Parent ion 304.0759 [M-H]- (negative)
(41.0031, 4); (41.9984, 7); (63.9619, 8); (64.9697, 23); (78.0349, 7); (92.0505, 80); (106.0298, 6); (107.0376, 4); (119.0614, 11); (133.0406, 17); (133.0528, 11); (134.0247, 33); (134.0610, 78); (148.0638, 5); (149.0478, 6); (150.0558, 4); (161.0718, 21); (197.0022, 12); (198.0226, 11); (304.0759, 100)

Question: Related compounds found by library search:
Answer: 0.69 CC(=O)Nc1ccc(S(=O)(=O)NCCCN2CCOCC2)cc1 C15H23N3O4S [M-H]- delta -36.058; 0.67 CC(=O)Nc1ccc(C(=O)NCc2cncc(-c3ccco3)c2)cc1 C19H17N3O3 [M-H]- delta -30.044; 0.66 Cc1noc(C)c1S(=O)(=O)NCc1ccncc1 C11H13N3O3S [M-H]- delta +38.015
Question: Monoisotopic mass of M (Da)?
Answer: 305.0834
Question: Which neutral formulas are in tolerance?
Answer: C14H15N3O3S (-0.8 ppm), C17H11F4N (+1.4 ppm), C9H22Cl2N3O2P (+1.7 ppm); 29 CHNOPSFCl formulas within 5 ppm
Question: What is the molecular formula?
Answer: C14H15N3O3S
Question: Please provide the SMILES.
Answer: c1cc(S(=O)(=O)NCc2cccnc2)ccc1NC(C)=O
Question: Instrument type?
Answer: Orbitrap ID-X, MSn scans merged into one pseudo-MS2
Question: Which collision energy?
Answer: NCE 20/40/45/60 merged
